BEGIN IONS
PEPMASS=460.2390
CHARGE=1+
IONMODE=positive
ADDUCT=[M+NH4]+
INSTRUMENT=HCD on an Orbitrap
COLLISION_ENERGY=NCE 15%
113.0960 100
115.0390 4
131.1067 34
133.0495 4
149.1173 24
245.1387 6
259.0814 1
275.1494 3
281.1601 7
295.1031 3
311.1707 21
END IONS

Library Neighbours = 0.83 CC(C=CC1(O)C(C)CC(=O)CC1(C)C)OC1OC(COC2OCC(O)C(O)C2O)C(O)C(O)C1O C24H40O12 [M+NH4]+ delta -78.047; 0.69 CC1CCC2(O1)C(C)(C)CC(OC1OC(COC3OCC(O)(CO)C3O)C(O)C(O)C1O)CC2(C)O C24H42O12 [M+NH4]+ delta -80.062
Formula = C18H34O12
Precursor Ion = C18H38NO12+
Class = Lipids and lipid-like molecules > Fatty Acyls > Fatty acyl glycosides
Smiles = CC(C)C(O)(CO)CCOC1OC(COC2OCC(O)(CO)C2O)C(O)C(O)C1O
